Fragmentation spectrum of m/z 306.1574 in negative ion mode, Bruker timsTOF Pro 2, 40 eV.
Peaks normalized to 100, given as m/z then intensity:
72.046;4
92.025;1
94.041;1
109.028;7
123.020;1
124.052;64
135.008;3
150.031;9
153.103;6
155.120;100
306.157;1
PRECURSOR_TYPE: [M-H]-. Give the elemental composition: C14H21N5O3. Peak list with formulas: 155.120 C8H15N2O-; 150.031 C6H4N3O2-; 124.052 C5H6N3O-. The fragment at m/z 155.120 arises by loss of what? C6H5N3O2. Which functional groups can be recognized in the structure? amide; methoxy; urea; piperidine; pyrimidine. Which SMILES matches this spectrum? CNC(=O)CC1CCN(C(=O)Nc2ccnc(OC)n2)CC1.
